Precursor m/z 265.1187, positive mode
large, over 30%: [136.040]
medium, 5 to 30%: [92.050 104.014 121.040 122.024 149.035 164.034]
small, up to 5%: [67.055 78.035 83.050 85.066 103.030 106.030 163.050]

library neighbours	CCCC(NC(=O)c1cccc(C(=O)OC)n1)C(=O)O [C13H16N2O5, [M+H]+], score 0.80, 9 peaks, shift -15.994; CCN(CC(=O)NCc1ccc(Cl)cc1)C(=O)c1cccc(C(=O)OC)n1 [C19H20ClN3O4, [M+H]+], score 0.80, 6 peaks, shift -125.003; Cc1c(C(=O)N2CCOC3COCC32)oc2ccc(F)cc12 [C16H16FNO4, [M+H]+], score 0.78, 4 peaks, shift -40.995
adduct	[M+H]+
formula	C13H16N2O4
precursor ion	C13H17N2O4+
fragments	136.040 C7H6NO2+, 121.040 C6H5N2O+, 92.050 C6H6N+
rdbe	7
smiles	COC(=O)c1cccc(C(=O)NC2CCOCC2)n1
name	methyl 6-[(oxan-4-yl)carbamoyl]pyridine-2-carboxylate
instrument	Bruker timsTOF Pro 2
collision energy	40 eV
ccs	163.7
